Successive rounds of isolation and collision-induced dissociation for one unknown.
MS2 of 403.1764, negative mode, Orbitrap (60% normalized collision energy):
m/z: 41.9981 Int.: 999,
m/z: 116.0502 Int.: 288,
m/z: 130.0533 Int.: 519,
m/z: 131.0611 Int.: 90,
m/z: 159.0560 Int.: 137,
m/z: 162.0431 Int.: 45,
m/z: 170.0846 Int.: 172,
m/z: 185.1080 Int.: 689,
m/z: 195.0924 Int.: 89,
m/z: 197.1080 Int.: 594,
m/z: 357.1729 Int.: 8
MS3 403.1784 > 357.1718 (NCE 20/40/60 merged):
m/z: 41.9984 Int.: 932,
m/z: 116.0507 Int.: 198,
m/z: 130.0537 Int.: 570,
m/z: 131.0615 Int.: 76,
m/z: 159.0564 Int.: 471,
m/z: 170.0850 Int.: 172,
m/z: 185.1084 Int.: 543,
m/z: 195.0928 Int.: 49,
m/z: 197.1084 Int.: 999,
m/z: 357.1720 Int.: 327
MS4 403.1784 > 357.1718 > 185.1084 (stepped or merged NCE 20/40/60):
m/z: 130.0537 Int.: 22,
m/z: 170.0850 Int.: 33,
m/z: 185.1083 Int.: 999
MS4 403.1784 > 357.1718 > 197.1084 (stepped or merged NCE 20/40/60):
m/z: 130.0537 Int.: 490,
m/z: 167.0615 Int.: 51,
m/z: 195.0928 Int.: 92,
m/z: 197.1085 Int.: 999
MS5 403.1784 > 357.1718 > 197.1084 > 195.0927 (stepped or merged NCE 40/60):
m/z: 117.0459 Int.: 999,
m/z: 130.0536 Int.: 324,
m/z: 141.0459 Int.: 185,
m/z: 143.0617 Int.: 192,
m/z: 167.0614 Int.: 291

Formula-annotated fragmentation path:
C23H23N4O3- -(CH2O2)-> C22H21N4O- -(C10H8N2O)-> C12H13N2-
C23H23N4O3- -(CH2O2)-> C22H21N4O- -(C9H8N2O)-> C13H13N2- -(H2)-> C13H11N2-
Q: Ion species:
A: [M+HCOO]-
Q: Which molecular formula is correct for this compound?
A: C22H22N4O
Q: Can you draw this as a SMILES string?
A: Cc1cc(C#N)ccc1C(=O)N1CCC(Cc2nc3ccccc3[nH]2)CC1
